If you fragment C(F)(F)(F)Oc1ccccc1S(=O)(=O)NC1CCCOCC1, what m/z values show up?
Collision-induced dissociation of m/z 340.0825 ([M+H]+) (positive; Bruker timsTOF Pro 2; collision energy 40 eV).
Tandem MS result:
over 30%: 81.071 [C6H9+]; 79.055
5 to 30%: 99.081 [C6H11O+]; 201.997 [C7H5FNO3S+]; 95.030; 77.040
up to 5%: 156.996 [C6H5O3S+]; 109.030; 111.025; 123.035 [C3H9NO2S+]
CCS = 161.7
